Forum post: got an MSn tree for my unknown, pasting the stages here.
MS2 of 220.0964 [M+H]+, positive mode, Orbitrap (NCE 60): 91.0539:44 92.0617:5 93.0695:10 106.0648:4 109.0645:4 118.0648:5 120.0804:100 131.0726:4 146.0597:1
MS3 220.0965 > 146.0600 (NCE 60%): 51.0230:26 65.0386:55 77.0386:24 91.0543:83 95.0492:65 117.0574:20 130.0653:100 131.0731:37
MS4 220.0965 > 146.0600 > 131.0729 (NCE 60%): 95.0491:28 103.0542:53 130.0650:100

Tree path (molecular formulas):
C12H14NO3+ -(C3H6O2)-> C9H8NO+
Molecular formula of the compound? C12H13NO3
Output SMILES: Cc1ccccc1N1CC(C(=O)O)CC1=O
